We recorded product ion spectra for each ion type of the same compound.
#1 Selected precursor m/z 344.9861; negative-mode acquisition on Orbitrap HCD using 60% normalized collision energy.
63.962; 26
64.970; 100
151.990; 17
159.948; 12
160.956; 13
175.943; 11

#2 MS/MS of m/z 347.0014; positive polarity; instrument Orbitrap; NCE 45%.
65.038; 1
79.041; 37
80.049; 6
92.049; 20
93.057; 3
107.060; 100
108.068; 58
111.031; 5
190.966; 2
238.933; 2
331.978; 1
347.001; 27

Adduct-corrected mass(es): 345.9934 from 344.9861 as [M-H]-; 345.9941 from 347.0014 as [M+H]+.
Q: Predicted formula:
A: C13H12Cl2N2O3S
Q: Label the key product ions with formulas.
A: from the [M+H]+ precursor, 108.068 C6H8N2+; 107.060 C6H7N2+; 92.049 C6H6N+; 80.049 C5H6N+; 79.041 C5H5N+
Q: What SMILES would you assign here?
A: COc1c(S(=O)(=O)NCc2cccnc2)ccc(Cl)c1Cl
